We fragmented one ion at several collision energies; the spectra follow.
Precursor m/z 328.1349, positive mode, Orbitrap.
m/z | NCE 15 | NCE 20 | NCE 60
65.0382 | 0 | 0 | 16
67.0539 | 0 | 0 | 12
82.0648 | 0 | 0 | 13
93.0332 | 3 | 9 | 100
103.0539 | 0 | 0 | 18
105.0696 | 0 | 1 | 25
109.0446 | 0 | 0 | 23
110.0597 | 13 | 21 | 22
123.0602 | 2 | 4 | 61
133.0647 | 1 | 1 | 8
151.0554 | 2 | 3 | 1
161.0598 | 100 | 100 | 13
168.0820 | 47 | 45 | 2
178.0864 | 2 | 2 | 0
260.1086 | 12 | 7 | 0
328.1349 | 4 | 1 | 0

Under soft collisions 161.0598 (C10H9O2+) leads; under hard collisions 93.0332 (C6H5O+) leads.
1. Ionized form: [M+H]+
2. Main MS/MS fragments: 260.1086 C15H15FNO2+; 168.0820 C9H11FNO+; 161.0598 C10H9O2+; 123.0602 C8H8F+; 110.0597 C6H8NO+; 109.0446 C7H6F+; 105.0696 C8H9+; 103.0539 C8H7+
3. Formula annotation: C19H18FNO3
4. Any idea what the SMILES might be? O=C(CCc1ccccc1F)NCC(c1ccco1)c1ccco1
